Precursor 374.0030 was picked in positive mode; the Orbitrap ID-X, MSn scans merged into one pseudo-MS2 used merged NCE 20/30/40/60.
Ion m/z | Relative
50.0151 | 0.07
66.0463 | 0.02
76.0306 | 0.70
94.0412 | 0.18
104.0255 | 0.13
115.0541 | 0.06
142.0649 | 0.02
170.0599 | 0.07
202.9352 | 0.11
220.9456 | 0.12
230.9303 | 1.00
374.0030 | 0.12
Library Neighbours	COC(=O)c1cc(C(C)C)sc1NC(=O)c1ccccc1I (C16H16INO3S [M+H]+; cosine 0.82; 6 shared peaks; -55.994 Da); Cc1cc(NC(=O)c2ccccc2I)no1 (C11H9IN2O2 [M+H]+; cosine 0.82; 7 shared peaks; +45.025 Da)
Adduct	[M+H]+
Formula	C17H12INO
Fragments	230.9303 C7H4IO+, 104.0255 C7H4O+, 76.0306 C6H4+
Smiles	O=C(c1ccc(I)cc1)c1c[nH]cc1-c1ccccc1
